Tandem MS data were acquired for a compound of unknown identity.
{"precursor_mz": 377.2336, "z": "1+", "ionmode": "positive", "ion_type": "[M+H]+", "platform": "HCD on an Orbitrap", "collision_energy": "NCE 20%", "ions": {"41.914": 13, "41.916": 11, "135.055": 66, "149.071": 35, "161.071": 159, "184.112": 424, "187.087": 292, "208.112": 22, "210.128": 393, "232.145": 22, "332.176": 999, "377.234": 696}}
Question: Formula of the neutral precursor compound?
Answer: C23H28N4O
Question: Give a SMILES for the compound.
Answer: CCc1cccc2c(C3CCN(c4ncccc4C(=O)N(C)C)CC3)c[nH]c12
